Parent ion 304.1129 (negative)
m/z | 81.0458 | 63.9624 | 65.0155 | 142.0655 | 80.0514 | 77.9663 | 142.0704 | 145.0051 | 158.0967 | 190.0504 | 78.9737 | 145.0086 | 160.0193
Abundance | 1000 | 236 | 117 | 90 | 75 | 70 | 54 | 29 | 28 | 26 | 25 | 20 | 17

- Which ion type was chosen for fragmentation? [M-H]-
- Formula: C15H19N3O2S
- 2D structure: C1(NS(=O)(=O)c2cnn(C)c2)CC(C)(C)c2ccccc21
- Best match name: N-(3,3-dimethyl-2,3-dihydro-1H-inden-1-yl)-1-methyl-1H-pyrazole-4-sulfonamide
- MS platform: Bruker timsTOF Pro 2
- CE: 60 eV
- Collision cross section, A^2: 174.5
